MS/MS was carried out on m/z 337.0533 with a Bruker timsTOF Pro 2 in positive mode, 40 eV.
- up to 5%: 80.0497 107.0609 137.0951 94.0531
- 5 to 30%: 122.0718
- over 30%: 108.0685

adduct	[M+H]+
formula	C14H13ClN4O2S
fragments	122.0718 C6H8N3+, 108.0685 C6H8N2+
groups	nitrile, sulfonamide, benzene ring, pyridine, aryl chloride
smiles	CN(C)c1ncccc1NS(=O)(=O)c1ccc(C#N)cc1Cl
